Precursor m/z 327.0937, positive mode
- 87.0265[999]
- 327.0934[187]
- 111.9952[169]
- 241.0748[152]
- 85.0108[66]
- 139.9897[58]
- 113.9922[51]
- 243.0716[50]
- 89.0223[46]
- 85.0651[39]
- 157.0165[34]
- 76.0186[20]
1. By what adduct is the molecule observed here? [M+H]+
2. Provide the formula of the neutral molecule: C15H19ClN2O2S
3. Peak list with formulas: 241.0748 C11H14ClN2O2+; 111.9952 C5H3ClN+; 87.0265 C4H7S+
4. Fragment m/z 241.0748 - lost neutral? C4H6S
5. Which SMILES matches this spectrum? O=C(c1ccc(Cl)cn1)N(CC1CCCO1)C1CCSC1
6. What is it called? 5-chloro-N-[(oxolan-2-yl)methyl]-N-(thiolan-3-yl)pyridine-2-carboxamide
7. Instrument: Bruker timsTOF Pro 2
8. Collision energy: stepped 20/40/60 eV
9. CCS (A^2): 173.6
